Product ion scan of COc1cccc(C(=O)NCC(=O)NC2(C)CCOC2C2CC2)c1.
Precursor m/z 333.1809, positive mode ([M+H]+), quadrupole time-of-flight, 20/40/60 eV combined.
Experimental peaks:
Product m/z	Int.
77.0390	0.27
79.0544	0.11
81.0700	0.11
92.0259	0.12
95.0857	0.10
107.0495	0.37
124.1126	0.28
125.0963	0.43
133.0763	0.13
135.0445	1.00
142.1232	0.32
147.0921	0.13
189.1391	0.17
192.0661	0.28
315.1707	0.13
333.1816	0.41
